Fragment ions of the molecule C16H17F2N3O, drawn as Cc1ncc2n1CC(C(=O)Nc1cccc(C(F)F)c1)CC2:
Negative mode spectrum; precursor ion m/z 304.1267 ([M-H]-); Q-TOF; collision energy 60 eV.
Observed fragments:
(170.060,34), (149.073,23), (142.049,43), (142.045,28), (135.093,52), (134.047,26), (122.042,110), (121.077,569), (107.062,248), (102.036,999), (94.055,59)
Collision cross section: 175.1
